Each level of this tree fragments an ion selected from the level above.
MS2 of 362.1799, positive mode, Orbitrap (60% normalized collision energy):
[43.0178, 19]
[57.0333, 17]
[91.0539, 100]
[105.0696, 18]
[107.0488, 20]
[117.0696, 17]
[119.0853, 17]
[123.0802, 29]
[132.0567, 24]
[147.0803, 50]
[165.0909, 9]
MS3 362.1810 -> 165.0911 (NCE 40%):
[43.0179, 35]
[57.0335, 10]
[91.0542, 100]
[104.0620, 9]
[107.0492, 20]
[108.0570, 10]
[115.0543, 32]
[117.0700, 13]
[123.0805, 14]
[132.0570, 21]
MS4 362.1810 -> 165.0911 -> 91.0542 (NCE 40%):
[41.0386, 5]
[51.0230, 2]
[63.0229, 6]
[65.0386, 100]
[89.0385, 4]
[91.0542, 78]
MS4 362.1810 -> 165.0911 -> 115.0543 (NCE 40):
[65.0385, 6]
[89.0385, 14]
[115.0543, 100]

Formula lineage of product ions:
C16H28NO8+ -(C6H15NO6)-> C10H13O2+ -(C3H6O2)-> C7H7+
C16H28NO8+ -(C6H15NO6)-> C10H13O2+ -(CH6O2)-> C9H7+
Adduct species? [M+NH4]+. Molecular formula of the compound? C16H24O8. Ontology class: Organic oxygen compounds > Organooxygen compounds > Carbohydrates and carbohydrate conjugates. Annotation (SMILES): COc1ccc(C(OC2OC(CO)C(O)C(O)C2O)C(C)O)cc1.
